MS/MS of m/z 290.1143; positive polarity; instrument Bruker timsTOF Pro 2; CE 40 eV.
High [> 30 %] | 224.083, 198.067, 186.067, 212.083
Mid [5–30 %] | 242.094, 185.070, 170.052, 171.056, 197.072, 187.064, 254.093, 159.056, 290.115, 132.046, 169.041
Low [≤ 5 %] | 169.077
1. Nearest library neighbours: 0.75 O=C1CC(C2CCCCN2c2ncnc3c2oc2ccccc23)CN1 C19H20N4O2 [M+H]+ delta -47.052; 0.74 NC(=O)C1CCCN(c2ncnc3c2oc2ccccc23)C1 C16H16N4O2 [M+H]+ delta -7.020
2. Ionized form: [M+H]+
3. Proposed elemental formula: C14H15N3O4
4. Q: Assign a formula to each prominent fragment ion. 224.083 C13H10N3O+, 198.067 C11H8N3O+, 186.067 C10H8N3O+
5. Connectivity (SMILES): OCC(O)(CO)CNc1ncnc2c1oc1ccccc12
